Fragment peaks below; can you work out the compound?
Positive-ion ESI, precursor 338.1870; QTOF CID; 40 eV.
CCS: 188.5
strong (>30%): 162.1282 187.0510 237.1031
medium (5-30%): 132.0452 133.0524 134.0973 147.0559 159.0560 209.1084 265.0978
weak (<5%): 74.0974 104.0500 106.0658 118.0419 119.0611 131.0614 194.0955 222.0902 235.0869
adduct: [M+H]+
neutral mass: 337.1790
precursor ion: C20H24N3O2+
fragments: 237.1031 C15H13N2O+, 187.0510 C10H7N2O2+, 162.1282 C11H16N+
formula: C20H23N3O2
groups: amide; lactam; tertiary amine; benzene ring
smiles: N(CC)(CC)C(C(=O)Nc1ccc2c(c1)CC(=O)N2)c1ccccc1
